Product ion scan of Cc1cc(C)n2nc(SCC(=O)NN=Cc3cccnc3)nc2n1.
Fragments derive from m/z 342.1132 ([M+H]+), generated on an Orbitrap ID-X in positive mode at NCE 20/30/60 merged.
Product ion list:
108.068: 37, 122.071: 3 = C6H8N3+, 125.071: 3, 134.071: 5 = C7H8N3+, 140.058: 12, 149.082: 8 = C7H9N4+, 166.043: 10 = C7H8N3S+, 181.054: 7 = C7H9N4S+, 193.054: 54 = C8H9N4S+, 211.065: 4, 221.049: 100 = C9H9N4OS+, 342.113: 26 = C15H16N7OS+
